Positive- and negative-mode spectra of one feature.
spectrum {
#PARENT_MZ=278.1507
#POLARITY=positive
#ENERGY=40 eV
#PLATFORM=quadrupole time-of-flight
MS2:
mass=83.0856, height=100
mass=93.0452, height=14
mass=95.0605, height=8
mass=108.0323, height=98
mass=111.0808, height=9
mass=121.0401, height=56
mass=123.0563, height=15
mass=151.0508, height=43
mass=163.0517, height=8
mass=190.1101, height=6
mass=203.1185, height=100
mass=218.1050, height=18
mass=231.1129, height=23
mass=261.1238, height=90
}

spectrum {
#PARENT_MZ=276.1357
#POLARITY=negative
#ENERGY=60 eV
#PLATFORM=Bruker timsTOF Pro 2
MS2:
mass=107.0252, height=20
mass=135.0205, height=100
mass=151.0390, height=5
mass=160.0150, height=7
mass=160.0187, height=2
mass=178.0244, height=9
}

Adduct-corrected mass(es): 277.1434 from 278.1507 as [M+H]+; 277.1430 from 276.1357 as [M-H]-.
{"formula": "C14H19N3O3", "fragments": "from the [M-H]- precursor, 178.0244 C7H4N3O3-, 160.0150 C7H2N3O2-, 135.0205 C6H3N2O2-, 107.0252 C5H3N2O-", "smiles": "COc1ncc(NC(=O)C2CCCCC2)cc1C(N)=O", "name": "5-cyclohexaneamido-2-methoxypyridine-3-carboxamide"}
